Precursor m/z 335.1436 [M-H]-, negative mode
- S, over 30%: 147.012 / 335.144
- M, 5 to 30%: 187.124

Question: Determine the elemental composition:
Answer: C17H24N2O3S
Question: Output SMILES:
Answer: CCCS(=O)(=O)CC(=O)N1CCN(CC2CC2)c2ccccc21
Question: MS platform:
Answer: Bruker timsTOF Pro 2
Question: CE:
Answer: 20 eV
Question: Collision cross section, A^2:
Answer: 184.1
